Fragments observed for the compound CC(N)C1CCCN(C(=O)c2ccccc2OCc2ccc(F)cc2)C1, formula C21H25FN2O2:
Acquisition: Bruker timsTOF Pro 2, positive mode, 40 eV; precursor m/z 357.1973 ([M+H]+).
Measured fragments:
+++ (above 30% of base peak): 109.0453 [C7H6F+]. ++ (5-30%): 112.1125 [C7H14N+] 121.0292 [C7H5O2+]. + (below 5%): 83.0293 229.0667 [C14H10FO2+].
CCS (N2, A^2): 176.6
